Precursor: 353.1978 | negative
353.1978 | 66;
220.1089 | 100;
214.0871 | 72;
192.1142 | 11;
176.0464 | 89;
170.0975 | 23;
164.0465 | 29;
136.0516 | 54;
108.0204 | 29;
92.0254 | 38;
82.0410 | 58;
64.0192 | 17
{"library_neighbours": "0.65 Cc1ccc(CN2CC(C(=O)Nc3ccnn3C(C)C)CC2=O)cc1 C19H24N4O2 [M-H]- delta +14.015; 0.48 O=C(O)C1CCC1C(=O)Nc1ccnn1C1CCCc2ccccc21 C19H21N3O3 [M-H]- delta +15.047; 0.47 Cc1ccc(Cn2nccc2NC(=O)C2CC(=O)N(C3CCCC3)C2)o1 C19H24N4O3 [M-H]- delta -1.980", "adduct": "[M-H]-", "candidate_formulas": "C20H34OS2 (-0.1 ppm), C20H26N4O2 (-1.4 ppm), C13H26N10S (-3.3 ppm), C17H27FN4O3 (-4.6 ppm); 20 CHNOPSFCl formulas within 5 ppm", "formula": "C20H26N4O2", "smiles": "Cc1cccc(N2CC(C(=O)Nc3ccnn3C(C)(C)C)CC2=O)c1C", "instrument": "Orbitrap ID-X, MSn scans merged into one pseudo-MS2", "collision_energy": "NCE 20/40/45/60 merged"}
